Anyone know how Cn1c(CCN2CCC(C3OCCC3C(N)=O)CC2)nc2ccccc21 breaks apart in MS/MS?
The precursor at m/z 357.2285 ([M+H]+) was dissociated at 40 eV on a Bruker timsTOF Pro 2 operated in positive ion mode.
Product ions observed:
m/z: 126.0923; 135.0811; 148.1132; 166.0865; 166.1235; 168.1391; 176.1080; 193.1343; 194.1181; 211.1447
I(rel): 24; 47; 24; 20; 130; 129; 43; 40; 336; 999
CCS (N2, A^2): 191.1
